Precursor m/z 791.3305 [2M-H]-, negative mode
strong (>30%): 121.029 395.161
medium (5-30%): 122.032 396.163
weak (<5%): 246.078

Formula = C22H24N2O5
Precursor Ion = C44H47N4O10-
Smiles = Cc1ccc(OC)c(N2CC(C(=O)N3CCOc4cc(O)ccc4C3)CC2=O)c1
Instrument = Bruker timsTOF Pro 2
Collision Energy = 20/40/60 eV combined
Ccs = 273.2
